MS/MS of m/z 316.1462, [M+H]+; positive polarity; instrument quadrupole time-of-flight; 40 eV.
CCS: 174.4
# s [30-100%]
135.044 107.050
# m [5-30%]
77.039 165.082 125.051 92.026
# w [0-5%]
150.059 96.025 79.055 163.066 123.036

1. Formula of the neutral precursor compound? C17H18FN3O2
2. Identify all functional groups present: amide, methoxy, aniline nitrogen, benzene ring, pyridine, pyrrolidine, aryl fluoride
3. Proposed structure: COc1cccc(C(=O)NC2CCN(c3ncccc3F)C2)c1
